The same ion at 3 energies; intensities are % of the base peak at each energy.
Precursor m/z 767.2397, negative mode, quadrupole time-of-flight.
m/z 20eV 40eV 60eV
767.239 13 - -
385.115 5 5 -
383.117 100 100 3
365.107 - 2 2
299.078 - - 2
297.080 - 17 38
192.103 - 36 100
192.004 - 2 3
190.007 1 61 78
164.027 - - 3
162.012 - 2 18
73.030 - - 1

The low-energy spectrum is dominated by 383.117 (C21H20ClN2O3-), the high-energy spectrum by 192.103 (C11H14NO2-).
- Which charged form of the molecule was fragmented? [2M-H]-
- Product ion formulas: 383.117 C21H20ClN2O3-; 297.080 C17H14ClN2O-; 192.103 C11H14NO2-; 190.007 C10H5ClNO-; 162.012 C9H5ClN-
- What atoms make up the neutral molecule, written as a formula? C21H21ClN2O3
- Identify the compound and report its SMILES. C(=O)(O)C(C)CN(Cc1ccccc1)C(=O)Cc1c[nH]c2cc(Cl)ccc12
